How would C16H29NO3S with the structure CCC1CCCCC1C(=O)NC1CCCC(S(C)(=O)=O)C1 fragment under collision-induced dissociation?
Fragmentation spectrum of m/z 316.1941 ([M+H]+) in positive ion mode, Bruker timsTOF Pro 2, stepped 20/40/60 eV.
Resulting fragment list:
316.1944,100 C16H30NO3S+; 236.2013,46 C15H26NO+; 178.0900,11 C7H16NO2S+; 156.1386,31 C9H18NO+; 111.1171,25 C8H15+; 98.0970,7 C6H12N+; 81.0703,18 C6H9+; 81.0010,5 CH5O2S+; 79.0547,6 C6H7+; 69.0704,9 C5H9+
Ion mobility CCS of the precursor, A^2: 176.4
